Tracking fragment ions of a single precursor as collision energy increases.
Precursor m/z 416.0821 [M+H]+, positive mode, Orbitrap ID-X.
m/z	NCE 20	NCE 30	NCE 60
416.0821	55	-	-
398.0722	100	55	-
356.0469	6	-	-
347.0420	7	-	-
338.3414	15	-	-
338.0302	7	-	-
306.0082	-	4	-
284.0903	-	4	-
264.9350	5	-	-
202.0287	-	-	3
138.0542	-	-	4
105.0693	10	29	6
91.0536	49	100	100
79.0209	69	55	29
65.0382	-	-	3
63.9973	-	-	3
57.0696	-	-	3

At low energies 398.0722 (C20H17ClN3O2S+) dominates the spectrum; 91.0536 (C7H7+) does so at high energies.
Anyone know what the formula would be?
C20H18ClN3O3S
SMILES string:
COc1ccc(NC(=O)c2nc(SCc3ccccc3)ncc2Cl)c(OC)c1
